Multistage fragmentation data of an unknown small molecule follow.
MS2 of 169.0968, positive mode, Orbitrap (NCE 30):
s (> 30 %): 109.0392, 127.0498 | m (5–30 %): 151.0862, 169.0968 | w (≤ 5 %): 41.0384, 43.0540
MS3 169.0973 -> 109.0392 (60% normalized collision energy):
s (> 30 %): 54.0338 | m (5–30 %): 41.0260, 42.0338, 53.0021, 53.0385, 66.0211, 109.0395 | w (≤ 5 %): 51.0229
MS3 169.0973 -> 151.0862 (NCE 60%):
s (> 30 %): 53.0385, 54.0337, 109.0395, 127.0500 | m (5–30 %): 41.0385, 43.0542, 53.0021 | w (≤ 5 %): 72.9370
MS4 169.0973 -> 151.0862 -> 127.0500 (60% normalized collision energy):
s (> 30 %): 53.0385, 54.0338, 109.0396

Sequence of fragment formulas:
C8H13N2O2+ -(C3H8O)-> C5H5N2O+
C8H13N2O2+ -(H2O)-> C8H11N2O+
Which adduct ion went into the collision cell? [M+H]+
What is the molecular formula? C8H12N2O2
SMILES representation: Cc1cc(C(=O)O)nn1C(C)C
